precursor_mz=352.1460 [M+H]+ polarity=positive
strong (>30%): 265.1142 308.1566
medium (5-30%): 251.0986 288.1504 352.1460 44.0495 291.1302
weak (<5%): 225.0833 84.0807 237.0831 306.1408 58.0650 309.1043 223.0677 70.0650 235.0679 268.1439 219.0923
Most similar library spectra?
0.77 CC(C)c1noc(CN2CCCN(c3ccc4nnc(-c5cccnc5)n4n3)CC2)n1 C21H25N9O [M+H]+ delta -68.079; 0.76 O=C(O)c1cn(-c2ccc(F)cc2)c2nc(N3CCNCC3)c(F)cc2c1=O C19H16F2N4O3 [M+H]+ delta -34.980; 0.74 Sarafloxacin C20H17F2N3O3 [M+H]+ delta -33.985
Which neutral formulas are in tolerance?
C14H23ClF5NO (-0.3 ppm), C20H18FN3O2 (+1.2 ppm), C13H26N3O4PS (+1.6 ppm), C17H19F2N3O3 (-2.1 ppm), C17H22ClF4N (+2.9 ppm); 35 CHNOPSFCl formulas within 5 ppm
Best-fit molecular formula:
C17H19F2N3O3
So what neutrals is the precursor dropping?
CO2 (carbon dioxide) to 308.1566
Class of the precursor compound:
Quinolines and derivatives / Quinoline carboxylic acids
Identify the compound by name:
lomefloxacin
Identify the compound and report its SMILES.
CCn1cc(C(=O)O)c(=O)c2cc(F)c(N3CCNC(C)C3)c(F)c21
MS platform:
Orbitrap ID-X
CE:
NCE 30%
